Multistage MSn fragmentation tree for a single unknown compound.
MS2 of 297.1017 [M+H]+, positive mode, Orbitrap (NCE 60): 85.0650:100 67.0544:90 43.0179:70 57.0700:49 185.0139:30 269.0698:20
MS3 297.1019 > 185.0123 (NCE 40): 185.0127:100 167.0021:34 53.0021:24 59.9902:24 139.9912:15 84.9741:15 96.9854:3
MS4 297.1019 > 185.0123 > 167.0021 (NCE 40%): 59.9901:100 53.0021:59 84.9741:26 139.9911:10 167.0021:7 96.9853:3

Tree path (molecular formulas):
C12H17N4O3S+ -(C7H12O)-> C5H5N4O2S+ -(H2O)-> C5H3N4OS+
formula	C12H16N4O3S
smiles	CCOC(=O)c1ncn2nc(NCC3CCCO3)sc12
